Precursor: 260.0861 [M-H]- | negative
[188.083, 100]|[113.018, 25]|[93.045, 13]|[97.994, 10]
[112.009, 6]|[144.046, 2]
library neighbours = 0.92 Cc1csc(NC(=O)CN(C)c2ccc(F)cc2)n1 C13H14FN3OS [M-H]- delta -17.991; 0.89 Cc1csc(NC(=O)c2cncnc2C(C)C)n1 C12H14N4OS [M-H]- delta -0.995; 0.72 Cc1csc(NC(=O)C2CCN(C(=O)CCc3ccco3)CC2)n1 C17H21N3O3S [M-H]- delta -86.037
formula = C13H15N3OS
fragments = 113.018 C4H5N2S-; 112.009 C4H4N2S-; 97.994 C3H2N2S-
smiles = Cc1csc(NC(=O)CC(C)c2ccncc2)n1
instrument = Bruker timsTOF Pro 2
collision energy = 40 eV
ccs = 165.4
